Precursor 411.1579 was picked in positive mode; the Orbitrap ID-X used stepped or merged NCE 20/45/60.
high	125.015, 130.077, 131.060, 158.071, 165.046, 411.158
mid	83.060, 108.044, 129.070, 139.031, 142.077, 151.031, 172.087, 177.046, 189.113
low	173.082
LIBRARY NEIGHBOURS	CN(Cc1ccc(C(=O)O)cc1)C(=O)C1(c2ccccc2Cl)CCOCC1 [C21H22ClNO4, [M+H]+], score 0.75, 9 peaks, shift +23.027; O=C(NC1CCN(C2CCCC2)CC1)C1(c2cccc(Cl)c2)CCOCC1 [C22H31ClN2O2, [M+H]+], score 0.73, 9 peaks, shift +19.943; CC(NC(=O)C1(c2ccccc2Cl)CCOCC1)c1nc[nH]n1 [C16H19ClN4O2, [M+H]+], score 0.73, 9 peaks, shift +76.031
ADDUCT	[M+H]+
FORMULA	C22H23ClN4O2
FRAGMENTS	165.046 C10H10Cl+; 158.071 C9H8N3+; 139.031 C8H8Cl+; 130.077 C10H10+; 125.015 C7H6Cl+
SMILES	Cc1nccn1-c1ncccc1CNC(=O)C1(c2ccccc2Cl)CCOCC1
